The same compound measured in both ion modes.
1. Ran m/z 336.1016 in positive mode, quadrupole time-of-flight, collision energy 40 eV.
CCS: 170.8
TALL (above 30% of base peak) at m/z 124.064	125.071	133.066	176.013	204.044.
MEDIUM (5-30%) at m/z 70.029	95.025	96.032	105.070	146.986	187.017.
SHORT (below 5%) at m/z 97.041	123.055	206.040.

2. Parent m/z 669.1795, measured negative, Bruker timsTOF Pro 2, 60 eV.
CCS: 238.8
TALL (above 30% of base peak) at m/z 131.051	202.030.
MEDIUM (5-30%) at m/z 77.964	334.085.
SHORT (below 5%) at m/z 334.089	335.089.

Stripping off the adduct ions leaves 335.0943 from 336.1016 as [M+H]+; 335.0934 from 669.1795 as [2M-H]-.
{"formula": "C15H17N3O4S", "fragments": "from the [2M-H]- precursor, 131.051 C9H7O-; 77.964 NO2S-", "smiles": "O=S(=O)(NC1CCc2c(O)cccc21)c1cnn2c1OCCC2"}
